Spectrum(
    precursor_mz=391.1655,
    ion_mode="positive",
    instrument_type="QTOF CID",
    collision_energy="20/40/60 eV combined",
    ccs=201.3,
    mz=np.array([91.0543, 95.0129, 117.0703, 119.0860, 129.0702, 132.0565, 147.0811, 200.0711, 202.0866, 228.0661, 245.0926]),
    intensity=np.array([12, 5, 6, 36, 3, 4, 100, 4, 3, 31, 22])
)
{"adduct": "[M+H]+", "diagnostic_ions": "91.0543 = benzyl/tropylium", "formula": "C23H22N2O4", "groups": "amide, benzene ring, furan", "smiles": "Cc1ccc(C(=O)NC2CCOc3c(C)cccc32)cc1NC(=O)c1ccco1"}
